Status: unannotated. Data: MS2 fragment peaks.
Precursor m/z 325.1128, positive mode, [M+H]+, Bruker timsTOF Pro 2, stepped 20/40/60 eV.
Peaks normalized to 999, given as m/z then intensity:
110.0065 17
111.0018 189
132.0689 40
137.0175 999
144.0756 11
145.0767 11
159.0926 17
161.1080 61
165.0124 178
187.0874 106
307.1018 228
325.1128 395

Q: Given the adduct [M+H]+, what is the neutral mass? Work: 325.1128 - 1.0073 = 324.1055 Da.
Mass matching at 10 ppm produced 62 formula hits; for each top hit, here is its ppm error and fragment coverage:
C17H16N4OS +3.2 ppm, 99%
C7H20ClF2N6O2P +4.1 ppm, 89%
C16H18ClFN2O2 +4.4 ppm, 98%
Top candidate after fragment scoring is C17H16N4OS at +3.2 ppm with RDBE 12.
The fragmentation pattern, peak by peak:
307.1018 C17H15N4S+, loss of water (H2O)
187.0874 C11H11N2O+, loss of C6H6N2S
165.0124 C7H5N2OS+, loss of C10H12N2
161.1080 C10H13N2+, loss of C7H4N2OS
137.0175 C6H5N2S+, loss of C11H12N2O
132.0689 C8H8N2+, loss of C9H9N2OS
Identified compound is N-(1-ethyl-1H-indol-5-yl)-2-{imidazo[2,1-b][1,3]thiazol-6-yl}acetamide; C17H16N4OS; CCn1ccc2cc(NC(=O)Cc3cn4ccsc4n3)ccc21
